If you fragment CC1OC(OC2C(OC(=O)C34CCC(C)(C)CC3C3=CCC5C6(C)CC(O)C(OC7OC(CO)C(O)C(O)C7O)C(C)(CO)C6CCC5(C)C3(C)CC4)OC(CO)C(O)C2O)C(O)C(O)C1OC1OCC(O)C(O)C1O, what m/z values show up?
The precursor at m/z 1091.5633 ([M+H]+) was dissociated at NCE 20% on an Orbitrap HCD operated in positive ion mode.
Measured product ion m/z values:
85.0278/0.14,111.0434/0.16,129.0539/0.19,147.0645/0.18,273.0965/0.18,279.1074/0.12,309.1177/0.19,407.3310/0.17,423.3258/0.17,435.3254/0.28,453.3359/0.61,471.3462/1.00
